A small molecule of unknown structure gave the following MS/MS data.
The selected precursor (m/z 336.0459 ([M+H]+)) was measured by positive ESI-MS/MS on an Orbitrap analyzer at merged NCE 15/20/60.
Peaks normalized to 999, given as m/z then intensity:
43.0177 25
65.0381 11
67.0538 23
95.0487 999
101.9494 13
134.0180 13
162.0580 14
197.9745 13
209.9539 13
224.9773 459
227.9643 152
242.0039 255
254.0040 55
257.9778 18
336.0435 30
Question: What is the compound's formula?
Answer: C16H14ClNO3S
Question: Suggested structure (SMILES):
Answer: COc1c(C(=O)NCc2ccc(C)o2)sc2ccc(Cl)cc12
